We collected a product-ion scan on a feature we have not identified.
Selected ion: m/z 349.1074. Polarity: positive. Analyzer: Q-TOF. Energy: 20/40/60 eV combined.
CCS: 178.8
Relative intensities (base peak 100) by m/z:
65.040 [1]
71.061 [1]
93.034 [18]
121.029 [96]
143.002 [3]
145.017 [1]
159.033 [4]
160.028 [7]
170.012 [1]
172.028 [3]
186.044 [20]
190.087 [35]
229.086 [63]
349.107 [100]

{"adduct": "[M+H]+", "formula": "C16H17ClN4O3", "smiles": "COc1ncc(Cl)c(N2CCN(C(=O)c3ccc(O)cc3)CC2)n1"}
